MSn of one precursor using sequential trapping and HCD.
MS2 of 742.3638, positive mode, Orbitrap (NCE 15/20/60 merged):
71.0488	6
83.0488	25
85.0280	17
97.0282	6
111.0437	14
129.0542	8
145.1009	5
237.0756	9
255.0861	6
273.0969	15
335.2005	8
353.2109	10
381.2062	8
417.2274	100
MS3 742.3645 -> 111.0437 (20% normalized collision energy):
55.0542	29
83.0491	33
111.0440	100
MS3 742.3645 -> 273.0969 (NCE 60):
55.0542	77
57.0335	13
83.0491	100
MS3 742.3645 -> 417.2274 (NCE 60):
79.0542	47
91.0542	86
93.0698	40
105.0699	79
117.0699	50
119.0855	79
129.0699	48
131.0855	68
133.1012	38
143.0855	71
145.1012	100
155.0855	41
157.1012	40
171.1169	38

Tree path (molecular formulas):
C36H56NO15+ -(C30H49NO13)-> C6H7O2+
C36H56NO15+ -(C24H39NO8)-> C12H17O7+
C36H56NO15+ -(C12H23NO9)-> C24H33O6+
What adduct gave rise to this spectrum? [M+NH4]+. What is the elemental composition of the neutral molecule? C36H52O15. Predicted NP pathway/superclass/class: Terpenoids > Steroids > Bufadienolides. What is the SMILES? C12CCC3(C)C(c4ccc(=O)oc4)CCC3(O)C1CCC1(O)CC(OC3OC(C)C(OC4OC(CO)C(O)C(O)C4O)C(O)C3O)CCC21C=O. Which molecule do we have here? Hellebrin.
